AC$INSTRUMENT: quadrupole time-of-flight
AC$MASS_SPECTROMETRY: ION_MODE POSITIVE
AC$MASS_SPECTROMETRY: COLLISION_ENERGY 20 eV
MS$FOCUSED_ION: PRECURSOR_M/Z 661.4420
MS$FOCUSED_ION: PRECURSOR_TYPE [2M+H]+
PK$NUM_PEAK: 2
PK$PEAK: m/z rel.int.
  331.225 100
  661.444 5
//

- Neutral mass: 330.2168
- Empirical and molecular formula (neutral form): C17H26N6O
